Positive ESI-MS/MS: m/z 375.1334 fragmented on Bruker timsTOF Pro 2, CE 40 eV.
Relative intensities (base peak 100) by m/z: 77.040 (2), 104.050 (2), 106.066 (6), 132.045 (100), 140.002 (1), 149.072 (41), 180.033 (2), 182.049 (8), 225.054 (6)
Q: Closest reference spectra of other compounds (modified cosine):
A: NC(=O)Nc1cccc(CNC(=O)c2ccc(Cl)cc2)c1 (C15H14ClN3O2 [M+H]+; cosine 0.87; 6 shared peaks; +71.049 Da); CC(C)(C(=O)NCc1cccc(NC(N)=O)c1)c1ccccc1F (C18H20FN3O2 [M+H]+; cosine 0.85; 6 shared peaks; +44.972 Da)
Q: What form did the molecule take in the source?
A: [M+H]+
Q: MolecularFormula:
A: C17H19ClN6O2
Q: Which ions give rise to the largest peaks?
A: 225.054 C9H10ClN4O+; 182.049 C8H9ClN3+; 149.072 C8H9N2O+; 132.045 C8H6NO+; 106.066 C7H8N+
Q: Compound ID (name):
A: N-{[3-(carbamoylamino)phenyl]methyl}-5-chloro-2-(pyrrolidin-1-yl)pyrimidine-4-carboxamide
Q: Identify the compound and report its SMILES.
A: NC(=O)Nc1cccc(CNC(=O)c2nc(N3CCCC3)ncc2Cl)c1
